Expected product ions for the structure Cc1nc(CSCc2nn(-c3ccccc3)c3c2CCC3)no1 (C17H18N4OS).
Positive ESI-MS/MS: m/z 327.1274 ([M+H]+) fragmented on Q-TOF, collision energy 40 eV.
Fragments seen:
[add_peak(77.0389, 27) [C6H5+] | add_peak(104.0502, 40) [C7H6N+] | add_peak(117.0581, 46) | add_peak(128.0535, 20) | add_peak(130.0659, 42) | add_peak(156.0815, 146) | add_peak(157.0885, 78) | add_peak(169.0782, 42) [C8H13N2S+] | add_peak(170.0973, 61) | add_peak(182.0839, 27) [C12H10N2+] | add_peak(197.1082, 1000) [C13H13N2+]]
Collision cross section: 175.4
